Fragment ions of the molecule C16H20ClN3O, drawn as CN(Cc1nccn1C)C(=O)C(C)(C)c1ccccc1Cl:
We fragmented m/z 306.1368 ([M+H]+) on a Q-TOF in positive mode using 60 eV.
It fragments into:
125.0163 1.00
115.0553 0.04
99.0006 0.03
95.0612 0.28
91.0548 0.03
89.0392 0.08
CCS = 166.0
